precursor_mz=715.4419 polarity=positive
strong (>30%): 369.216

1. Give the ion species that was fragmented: [2M+Na]+
2. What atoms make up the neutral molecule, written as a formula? C20H30N2O3
3. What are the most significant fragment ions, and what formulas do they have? 369.216 C20H30N2NaO3+
4. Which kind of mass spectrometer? Bruker timsTOF Pro 2
5. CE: 40 eV
6. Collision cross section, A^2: 272.6
